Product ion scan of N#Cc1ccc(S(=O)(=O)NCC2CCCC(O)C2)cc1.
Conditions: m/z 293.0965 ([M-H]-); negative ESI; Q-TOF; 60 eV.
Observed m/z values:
64.9709 | 72 <HO2S-> / 90.0355 | 28 / 102.0355 | 967 <C7H4N-> / 115.0290 | 30 / 117.0466 | 1000 /
118.0298 | 513 / 126.0926 | 89 <C7H12NO-> / 128.1065 | 22 <C7H14NO->
CCS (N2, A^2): 167.7
